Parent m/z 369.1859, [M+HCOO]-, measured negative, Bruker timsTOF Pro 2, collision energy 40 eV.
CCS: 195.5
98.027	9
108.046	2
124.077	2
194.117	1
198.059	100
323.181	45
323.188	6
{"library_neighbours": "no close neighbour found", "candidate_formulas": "C17H28N2O2S (+1.7 ppm), C15H30FO4P (+3.5 ppm), C18H29O3P (+7.0 ppm), C9H25ClN10O (-7.5 ppm), C15H27F3N2S (+9.2 ppm); 27 CHNOPSFCl formulas within 10 ppm", "formula": "C17H28N2O2S", "fragments": "323.181 C17H27N2O2S-, 198.059 C9H12NO2S-", "groups": "amide; lactam; thioether", "smiles": "O=C(NC1CCSCC1)C1CC(=O)N(C2CCCCCC2)C1"}
